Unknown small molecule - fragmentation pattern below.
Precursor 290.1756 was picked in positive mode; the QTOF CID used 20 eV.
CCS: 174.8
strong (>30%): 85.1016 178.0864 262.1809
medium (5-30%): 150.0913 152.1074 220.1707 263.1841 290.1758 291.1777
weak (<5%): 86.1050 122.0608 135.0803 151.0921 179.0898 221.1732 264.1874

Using [M+H-H2O]+, the arithmetic 290.1756 + 17.0033 gives 307.1789 Da for M.
Note: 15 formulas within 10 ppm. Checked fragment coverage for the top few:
C10H25N7O2S -0.5 ppm, 83%
C17H25NO4 +1.7 ppm, 83%
C12H26ClN5O2 +4.5 ppm, 73%
C10H22FN7O3 +6.7 ppm, 67%
Fragment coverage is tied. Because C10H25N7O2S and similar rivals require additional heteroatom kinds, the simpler C17H25NO4 is chosen (+1.7 ppm; RDBE 6).
Diagnostic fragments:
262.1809 C16H24NO2+, loss of carbon monoxide (CO)
220.1707 C14H22NO+, loss of C3H2O2
178.0864 C10H12NO2+, loss of C7H12O
152.1074 C9H14NO+, loss of C8H10O2
150.0913 C9H12NO+, loss of C8H12O2
85.1016 C6H13+, loss of C11H11NO3
Formula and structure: C17H25NO4; CCOc1cc(NC(=O)CC(CC)(CC)C(=O)O)ccc1C
